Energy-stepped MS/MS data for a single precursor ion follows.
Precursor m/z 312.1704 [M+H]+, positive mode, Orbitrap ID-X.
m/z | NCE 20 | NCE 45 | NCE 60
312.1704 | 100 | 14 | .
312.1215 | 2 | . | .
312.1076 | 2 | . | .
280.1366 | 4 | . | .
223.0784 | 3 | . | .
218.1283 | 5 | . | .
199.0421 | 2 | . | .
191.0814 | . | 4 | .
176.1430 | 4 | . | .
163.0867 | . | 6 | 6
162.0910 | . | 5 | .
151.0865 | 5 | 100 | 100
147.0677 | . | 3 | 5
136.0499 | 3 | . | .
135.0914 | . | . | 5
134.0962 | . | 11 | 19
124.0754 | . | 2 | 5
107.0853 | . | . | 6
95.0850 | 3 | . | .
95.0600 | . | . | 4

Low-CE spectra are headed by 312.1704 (C18H22N3O2+); high-CE spectra are headed by 151.0865 (C8H11N2O+).
1. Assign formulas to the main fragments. 151.0865 C8H11N2O+, 134.0962 C9H12N+
2. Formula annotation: C18H21N3O2
3. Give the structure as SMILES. Cc1cccc(NC(=O)Cn2cnc3c(c2=O)CCCC3)c1C
